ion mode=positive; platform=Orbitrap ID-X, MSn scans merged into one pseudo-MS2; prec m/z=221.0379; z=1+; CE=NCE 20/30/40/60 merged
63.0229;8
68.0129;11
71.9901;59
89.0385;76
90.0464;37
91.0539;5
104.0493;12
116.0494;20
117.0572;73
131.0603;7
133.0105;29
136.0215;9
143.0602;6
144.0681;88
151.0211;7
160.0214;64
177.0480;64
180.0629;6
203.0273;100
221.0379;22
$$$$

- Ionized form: [M+H]+
- Which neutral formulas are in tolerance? C10H8N2O2S (-0.1 ppm), C9H10ClFO3 (+1.7 ppm), C8H10FO4P (+2.5 ppm), C5H11F2O5P (-2.7 ppm), C5H9ClN6S (+3.8 ppm); 11 CHNOPSFCl formulas within 5 ppm
- State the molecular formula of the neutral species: C10H8N2O2S
- Which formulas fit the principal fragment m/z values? 203.0273 C10H7N2OS+, 177.0480 C9H9N2S+, 160.0214 C9H6NS+
- What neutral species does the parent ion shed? H2O (water) to 203.0273; CO2 (carbon dioxide) to 177.0480
- Proper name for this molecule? 4-amino-3-phenyl-1,2-thiazole-5-carboxylic acid
- Structure, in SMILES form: Nc1c(-c2ccccc2)nsc1C(=O)O
